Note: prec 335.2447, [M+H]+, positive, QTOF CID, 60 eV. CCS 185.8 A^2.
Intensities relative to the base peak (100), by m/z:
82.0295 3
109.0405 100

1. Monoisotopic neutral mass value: 334.2369
2. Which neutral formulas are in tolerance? C18H30N4O2 (+1.6 ppm), C17H35ClN2O2 (-3.8 ppm), C15H34N4O2S (-8.4 ppm), C13H28F2N8 (-9.2 ppm); 14 CHNOPSFCl formulas within 10 ppm
3. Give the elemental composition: C18H30N4O2
4. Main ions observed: 109.0405 C5H5N2O+
5. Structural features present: amide, alcohol, tertiary amine, pyrrolidine, pyrazole
6. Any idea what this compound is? 1'-[5-methyl-1-(pentan-3-yl)-1H-pyrazole-4-carbonyl]-[1,3'-bipyrrolidin]-3-ol
7. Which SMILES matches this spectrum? CCC(CC)n1ncc(C(=O)N2CCC(N3CCC(O)C3)C2)c1C
